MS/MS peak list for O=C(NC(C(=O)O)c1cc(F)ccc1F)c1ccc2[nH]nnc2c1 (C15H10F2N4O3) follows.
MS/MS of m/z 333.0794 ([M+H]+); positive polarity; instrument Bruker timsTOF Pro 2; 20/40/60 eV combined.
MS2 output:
strong (>30%): 119.0480 333.0805
medium (5-30%): 90.0342 118.0294 127.0360 146.0353 163.0621 239.0622 287.0746 289.0905
weak (<5%): 118.0405 142.0472 145.0509 173.0461
